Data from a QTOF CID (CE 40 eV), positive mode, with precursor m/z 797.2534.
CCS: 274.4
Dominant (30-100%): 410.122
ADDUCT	[2M+Na]+
FORMULA	C20H21NO7
